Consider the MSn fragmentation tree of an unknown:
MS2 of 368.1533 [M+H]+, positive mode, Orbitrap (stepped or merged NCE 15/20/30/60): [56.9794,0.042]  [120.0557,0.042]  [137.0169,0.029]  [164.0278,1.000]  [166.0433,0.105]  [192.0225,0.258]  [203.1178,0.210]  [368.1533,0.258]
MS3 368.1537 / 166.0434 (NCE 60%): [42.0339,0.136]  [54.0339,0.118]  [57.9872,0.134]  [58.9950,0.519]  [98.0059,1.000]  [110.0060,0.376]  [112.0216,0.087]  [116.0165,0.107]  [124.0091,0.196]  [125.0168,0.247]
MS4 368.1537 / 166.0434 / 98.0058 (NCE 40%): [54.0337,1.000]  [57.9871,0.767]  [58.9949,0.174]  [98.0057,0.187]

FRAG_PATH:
C19H22N5OS+, minus C12H14N2O gives C7H8N3S+
1. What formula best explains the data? C19H21N5OS
2. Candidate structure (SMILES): Cn1cc(-c2ncc(C(=O)N3CC(CN)C(c4ccccc4)C3)s2)cn1
